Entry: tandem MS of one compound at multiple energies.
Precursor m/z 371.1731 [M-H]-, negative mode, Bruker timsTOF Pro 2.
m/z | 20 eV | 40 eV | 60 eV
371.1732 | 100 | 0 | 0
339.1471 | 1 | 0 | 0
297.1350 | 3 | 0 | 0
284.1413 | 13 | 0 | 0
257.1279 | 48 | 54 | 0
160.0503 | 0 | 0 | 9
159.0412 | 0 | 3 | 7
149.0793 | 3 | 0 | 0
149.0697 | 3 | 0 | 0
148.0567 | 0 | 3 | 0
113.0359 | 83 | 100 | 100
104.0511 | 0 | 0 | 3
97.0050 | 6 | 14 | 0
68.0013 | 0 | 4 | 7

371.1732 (C19H23N4O4-) dominates at low energy and 113.0359 (C4H5N2O2-) at high energy.
Fragments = 284.1413 C16H18N3O2-; 257.1279 C15H17N2O2-; 113.0359 C4H5N2O2-; 97.0050 C3HN2O2-
Formula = C19H24N4O4
Smiles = COCc1nc(C2CCCCCN2C(=O)c2cccc(NC(C)=O)c2)no1
